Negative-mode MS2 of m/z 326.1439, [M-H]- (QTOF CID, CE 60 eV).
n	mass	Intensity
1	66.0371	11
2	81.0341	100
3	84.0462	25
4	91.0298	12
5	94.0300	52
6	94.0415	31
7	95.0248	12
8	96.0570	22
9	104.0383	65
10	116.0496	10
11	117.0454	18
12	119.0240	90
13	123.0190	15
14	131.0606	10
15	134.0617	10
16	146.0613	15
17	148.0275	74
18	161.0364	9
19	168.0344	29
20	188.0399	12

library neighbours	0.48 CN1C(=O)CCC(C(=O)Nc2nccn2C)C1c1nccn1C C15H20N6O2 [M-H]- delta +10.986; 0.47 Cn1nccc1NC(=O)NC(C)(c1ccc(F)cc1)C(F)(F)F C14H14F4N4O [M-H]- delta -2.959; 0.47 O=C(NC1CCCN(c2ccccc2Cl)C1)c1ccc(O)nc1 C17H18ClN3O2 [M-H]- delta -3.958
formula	C14H19F2N5O2
rdbe	7
groups	lactam; urea; pyrazole
smiles	Cn1ccc(N2CCCC(NC(=O)NC3CC(F)(F)C3)C2=O)n1
